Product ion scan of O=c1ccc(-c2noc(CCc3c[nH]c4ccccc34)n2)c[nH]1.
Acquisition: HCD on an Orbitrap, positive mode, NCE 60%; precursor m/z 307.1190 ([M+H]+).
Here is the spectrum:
> 55.0176,2
> 121.0393,27
> 130.0649,100 = C9H8N+
> 132.0679,3
> 136.0503,6 = C6H6N3O+
> 137.0343,8
> 177.0533,10 = C8H7N3O2+
